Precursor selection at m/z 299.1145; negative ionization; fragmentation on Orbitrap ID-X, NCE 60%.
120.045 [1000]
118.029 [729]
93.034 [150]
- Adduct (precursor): [M-H]-
- Exact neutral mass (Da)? 300.1222
- Formula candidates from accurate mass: C15H24O2S2 (0.0 ppm), C12H20ClF3N2O (+0.5 ppm), C15H16N4O3 (-1.5 ppm), C14H24Cl2F2 (-1.8 ppm); 19 CHNOPSFCl formulas within 5 ppm
- Predicted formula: C15H16N4O3
- Main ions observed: 120.045 C7H6NO-; 118.029 C7H4NO-; 93.034 C6H5O-
- Tentative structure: CC(C)n1cc(NC(=O)c2ccc3c(c2)NC(=O)CO3)cn1
